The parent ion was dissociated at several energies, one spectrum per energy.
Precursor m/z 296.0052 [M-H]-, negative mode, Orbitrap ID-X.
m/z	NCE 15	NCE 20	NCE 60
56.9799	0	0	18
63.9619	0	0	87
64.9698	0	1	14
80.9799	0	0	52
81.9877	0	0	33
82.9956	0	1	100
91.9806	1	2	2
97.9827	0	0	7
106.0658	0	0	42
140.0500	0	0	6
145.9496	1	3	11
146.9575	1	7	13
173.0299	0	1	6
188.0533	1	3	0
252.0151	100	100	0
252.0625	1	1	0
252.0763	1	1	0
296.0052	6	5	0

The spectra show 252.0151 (C11H10NO2S2-) as the strongest signal at low energy, with 82.9956 (C4H3S-) taking its place at high energy.
- Assigned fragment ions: 252.0151 C11H10NO2S2-, 146.9575 C4H3O2S2-, 145.9496 C4H2O2S2-, 106.0658 C7H8N-, 82.9956 C4H3S-, 81.9877 C4H2S-, 80.9799 C4HS-, 64.9698 HO2S-
- What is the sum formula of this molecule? C12H11NO4S2
- Can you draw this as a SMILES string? CN(c1ccccc1)S(=O)(=O)c1csc(C(=O)O)c1
